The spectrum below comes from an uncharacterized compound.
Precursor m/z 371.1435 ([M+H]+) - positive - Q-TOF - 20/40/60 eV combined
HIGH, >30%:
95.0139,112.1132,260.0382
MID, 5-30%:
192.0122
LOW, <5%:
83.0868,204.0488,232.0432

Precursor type [M+H]+; M(neutral) = 371.1435 - 1.0073 = 370.1362 Da.
Mass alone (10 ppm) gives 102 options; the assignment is C20H22N2O3S, error +3.0 ppm, RDBE 11.
Fragment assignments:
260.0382 C13H10NO3S+, loss of C7H13N
192.0122 C9H6NO2S+, loss of C11H17NO
112.1132 C7H14N+, loss of C13H9NO3S
95.0139 C5H3O2+, loss of C15H20N2OS
Product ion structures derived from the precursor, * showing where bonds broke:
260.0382 *C(=O)c1c(NC(=O)c2ccco2)sc2c1CCC2
192.0122 *C(=O)Nc1sc2c(c1C(*)=O)CCC2
112.1132 *N1CC(C)=CC(C)C1
95.0139 *C(=O)c1ccco1
In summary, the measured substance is CC1=CC(C)CN(C(=O)c2c(NC(=O)c3ccco3)sc3c2CCC3)C1, of composition C20H22N2O3S.
